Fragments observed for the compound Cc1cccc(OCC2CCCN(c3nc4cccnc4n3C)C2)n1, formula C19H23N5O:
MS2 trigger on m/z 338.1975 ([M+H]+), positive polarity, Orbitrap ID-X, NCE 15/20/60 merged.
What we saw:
> 134.071 : 2 <C7H8N3+>
> 161.082 : 9 <C8H9N4+>
> 175.098 : 38 <C9H11N4+>
> 187.098 : 5 <C10H11N4+>
> 193.108 : 4
> 201.113 : 5 <C11H13N4+>
> 229.145 : 100 <C13H17N4+>
> 338.198 : 7 <C19H24N5O+>
